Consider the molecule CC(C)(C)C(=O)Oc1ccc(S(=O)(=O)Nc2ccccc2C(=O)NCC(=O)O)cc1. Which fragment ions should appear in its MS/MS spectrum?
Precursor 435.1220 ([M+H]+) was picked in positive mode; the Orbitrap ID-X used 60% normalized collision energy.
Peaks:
Strong (30-100%): 57.0696 [C4H9+] | Medium (5-30%): 120.0441 [C7H6NO+]; 137.0469; 211.0627; 212.0705 | Weak (0-5%): 41.0384 [C3H5+]; 92.0491 [C6H6N+]; 119.0362 [C7H5NO+]; 156.9950 [C6H5O3S+]; 184.0756
